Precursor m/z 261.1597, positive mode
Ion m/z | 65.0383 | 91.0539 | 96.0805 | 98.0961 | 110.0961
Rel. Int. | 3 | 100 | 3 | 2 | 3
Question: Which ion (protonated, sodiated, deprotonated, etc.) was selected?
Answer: [M+H]+
Question: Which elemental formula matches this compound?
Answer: C15H20N2O2
Question: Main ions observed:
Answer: 110.0961 C7H12N+; 96.0805 C6H10N+; 91.0539 C7H7+
Question: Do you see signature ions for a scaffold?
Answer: 91.0539 = benzyl/tropylium
Question: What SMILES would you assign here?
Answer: CC1CN(C(=O)OCc2ccccc2)C12CCNC2
Question: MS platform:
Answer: Orbitrap ID-X
Question: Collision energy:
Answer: 60% (normalized)
